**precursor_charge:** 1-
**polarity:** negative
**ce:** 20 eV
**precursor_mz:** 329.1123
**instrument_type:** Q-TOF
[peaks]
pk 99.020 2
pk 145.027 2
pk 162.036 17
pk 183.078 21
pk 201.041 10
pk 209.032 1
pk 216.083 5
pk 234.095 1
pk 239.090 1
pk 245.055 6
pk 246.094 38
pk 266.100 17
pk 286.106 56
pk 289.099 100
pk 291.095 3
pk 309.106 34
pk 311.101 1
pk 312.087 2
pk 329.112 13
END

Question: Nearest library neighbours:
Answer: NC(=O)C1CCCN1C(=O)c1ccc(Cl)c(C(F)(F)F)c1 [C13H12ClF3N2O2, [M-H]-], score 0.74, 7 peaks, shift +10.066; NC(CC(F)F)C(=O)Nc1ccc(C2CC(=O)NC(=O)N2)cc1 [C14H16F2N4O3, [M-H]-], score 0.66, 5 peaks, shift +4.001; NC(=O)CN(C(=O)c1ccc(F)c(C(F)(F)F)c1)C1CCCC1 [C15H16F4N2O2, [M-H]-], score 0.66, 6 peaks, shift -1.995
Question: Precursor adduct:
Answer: [M-H]-
Question: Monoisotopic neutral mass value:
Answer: 330.1191
Question: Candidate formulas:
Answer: C8H17F3N8OS (-0.7 ppm), C15H17F3N2O3 (+1.4 ppm), C12H27ClN2O2S2 (-2.0 ppm), C13H22F3O4P (-3.6 ppm); 65 CHNOPSFCl formulas within 10 ppm
Question: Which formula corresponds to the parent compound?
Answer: C15H17F3N2O3
Question: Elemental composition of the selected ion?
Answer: C15H16F3N2O3-
Question: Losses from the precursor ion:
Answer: FH (hydrogen fluoride) to 309.106, CHNO (isocyanic acid) to 286.106
Question: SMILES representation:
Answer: NC(=O)CN(C(=O)c1ccc(F)c(C(F)F)c1)C1CCOCC1
